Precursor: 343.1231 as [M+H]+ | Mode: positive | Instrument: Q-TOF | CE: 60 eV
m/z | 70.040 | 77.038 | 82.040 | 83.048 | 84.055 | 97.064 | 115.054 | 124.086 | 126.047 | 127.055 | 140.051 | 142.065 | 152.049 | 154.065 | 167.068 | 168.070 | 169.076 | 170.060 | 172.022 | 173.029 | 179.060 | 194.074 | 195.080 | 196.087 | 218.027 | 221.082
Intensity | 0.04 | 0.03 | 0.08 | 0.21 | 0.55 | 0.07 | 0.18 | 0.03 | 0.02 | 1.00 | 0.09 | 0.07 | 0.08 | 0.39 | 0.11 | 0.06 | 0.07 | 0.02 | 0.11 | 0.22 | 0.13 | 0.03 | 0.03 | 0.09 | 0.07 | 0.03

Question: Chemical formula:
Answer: C17H18N4O2S
Question: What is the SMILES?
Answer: N1(Cc2ncnn2CC(C)C)c2cccc3cccc(c23)S1(=O)=O
